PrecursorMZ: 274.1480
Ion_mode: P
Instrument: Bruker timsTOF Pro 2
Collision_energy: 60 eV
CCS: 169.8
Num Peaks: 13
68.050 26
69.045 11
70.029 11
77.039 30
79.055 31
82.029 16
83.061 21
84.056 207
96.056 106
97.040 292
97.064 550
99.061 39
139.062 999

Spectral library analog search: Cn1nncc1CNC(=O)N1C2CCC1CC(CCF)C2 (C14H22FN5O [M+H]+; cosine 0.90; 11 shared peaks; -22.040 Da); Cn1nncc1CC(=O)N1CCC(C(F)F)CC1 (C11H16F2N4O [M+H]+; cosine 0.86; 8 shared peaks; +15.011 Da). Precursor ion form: [M+H]+. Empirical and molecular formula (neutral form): C11H17F2N5O. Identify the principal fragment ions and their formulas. 139.062 C5H7N4O+; 97.064 C6H9O+; 97.040 C4H5N2O+. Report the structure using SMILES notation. C1CC(NC(=O)NCc2cnnn2C)CCC1(F)F.
